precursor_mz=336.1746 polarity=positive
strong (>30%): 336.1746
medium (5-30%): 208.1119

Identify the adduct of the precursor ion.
[M+H-H2O]+
What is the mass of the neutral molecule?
353.1780
Molecular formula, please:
C25H23NO
SMILES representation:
OC(c1ccc2ccccc2c1)(c1ccc2ccccc2c1)C1CCCN1
State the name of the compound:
(R)-DI-2-NAPHTHYLPROLINOL
Which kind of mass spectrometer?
Orbitrap ID-X
Energy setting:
20% (normalized)
